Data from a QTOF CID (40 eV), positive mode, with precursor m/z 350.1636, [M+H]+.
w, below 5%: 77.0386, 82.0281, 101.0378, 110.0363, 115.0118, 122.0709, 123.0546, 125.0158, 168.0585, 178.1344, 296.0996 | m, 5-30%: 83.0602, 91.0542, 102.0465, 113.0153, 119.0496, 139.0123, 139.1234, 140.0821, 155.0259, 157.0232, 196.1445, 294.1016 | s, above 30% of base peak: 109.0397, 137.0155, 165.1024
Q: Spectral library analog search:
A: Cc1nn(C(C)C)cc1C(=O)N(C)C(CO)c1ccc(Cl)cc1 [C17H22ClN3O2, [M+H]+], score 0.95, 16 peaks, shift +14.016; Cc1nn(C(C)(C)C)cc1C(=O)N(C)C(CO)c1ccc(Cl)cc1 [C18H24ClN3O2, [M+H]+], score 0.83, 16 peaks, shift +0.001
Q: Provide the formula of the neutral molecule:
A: C18H24ClN3O2
Q: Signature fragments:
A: 91.0542 = benzyl/tropylium
Q: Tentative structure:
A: Cc1c(C(=O)N(C)C(CO)c2ccc(Cl)cc2)cnn1CC(C)C
